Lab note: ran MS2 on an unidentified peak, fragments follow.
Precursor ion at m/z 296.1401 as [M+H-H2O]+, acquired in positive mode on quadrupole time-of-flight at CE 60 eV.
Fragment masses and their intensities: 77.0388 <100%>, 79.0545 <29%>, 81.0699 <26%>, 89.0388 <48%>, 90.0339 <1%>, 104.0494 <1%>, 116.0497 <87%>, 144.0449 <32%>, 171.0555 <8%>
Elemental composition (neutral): C17H19N3O3. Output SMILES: O=C(NCC1(O)CCCC1)c1cnc(Oc2ccccc2)cn1.
